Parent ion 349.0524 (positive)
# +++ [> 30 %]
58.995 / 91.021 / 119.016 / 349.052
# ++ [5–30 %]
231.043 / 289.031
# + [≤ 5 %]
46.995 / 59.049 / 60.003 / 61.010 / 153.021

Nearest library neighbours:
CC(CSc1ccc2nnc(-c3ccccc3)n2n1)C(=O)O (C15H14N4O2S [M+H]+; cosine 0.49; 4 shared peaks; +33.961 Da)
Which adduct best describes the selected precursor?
[M+H]+
Which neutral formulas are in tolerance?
C15H13ClN4O2S (+1.0 ppm), C21H13FS2 (+2.5 ppm), C17H13FO5S (-4.7 ppm), C11H12F4O8 (-4.9 ppm); 67 CHNOPSFCl formulas within 5 ppm
What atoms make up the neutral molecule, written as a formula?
C15H13ClN4O2S
Output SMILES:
COC(=O)C(C)Sc1ccc2nnc(-c3ccc(Cl)cc3)n2n1
Which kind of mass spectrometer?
Orbitrap ID-X
Energy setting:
NCE 20/30/60 merged
